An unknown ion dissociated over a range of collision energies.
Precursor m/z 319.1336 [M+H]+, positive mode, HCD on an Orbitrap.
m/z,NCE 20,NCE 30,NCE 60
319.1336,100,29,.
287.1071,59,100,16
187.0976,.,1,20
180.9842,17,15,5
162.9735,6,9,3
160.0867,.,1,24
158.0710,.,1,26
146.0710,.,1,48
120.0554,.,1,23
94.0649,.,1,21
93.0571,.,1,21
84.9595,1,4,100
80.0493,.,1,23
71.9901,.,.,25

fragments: 287.1071 C13H15N6S+, 187.0976 C10H11N4+, 160.0867 C9H10N3+, 158.0710 C9H8N3+, 146.0710 C8H8N3+, 120.0554 C6H6N3+, 94.0649 C6H8N+, 93.0571 C6H7N+
formula: C14H18N6OS
smiles: COCc1nsc(N2CC3CN(c4cnccn4)CC3C2)n1
